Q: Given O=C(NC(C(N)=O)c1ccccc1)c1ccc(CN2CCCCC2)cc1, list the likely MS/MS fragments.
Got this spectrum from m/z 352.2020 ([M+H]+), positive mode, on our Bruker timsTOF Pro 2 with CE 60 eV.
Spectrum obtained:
> 30 % at m/z 90.047,91.054,118.042.
5–30 % at m/z 89.039,104.050,106.066,178.079,179.086,194.097,195.104,204.081,206.098.
≤ 5 % at m/z 145.029,165.071,166.078,167.083.
CCS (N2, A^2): 198.7
